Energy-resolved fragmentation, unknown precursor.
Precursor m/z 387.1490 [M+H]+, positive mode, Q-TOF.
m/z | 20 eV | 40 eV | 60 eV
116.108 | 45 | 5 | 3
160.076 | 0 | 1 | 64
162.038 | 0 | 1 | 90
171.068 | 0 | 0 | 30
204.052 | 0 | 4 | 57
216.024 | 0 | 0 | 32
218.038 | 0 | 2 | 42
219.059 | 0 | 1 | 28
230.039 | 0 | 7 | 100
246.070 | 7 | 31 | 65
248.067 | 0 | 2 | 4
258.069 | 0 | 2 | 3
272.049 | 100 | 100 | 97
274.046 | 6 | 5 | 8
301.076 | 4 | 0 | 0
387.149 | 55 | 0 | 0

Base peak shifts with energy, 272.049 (C13H10N3O2S+) first, then 230.039 (C11H8N3OS+) at the top of the ramp.
Major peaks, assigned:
272.049 C13H10N3O2S+; 246.070 C12H12N3OS+; 230.039 C11H8N3OS+; 218.038 C10H8N3OS+; 216.024 C10H6N3OS+; 116.108 C6H14NO+
Anyone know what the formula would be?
C19H22N4O3S
Structure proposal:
CCC1(CNC(=O)Nc2nc(-c3ccc4c(c3)CCC(=O)N4)cs2)COC1
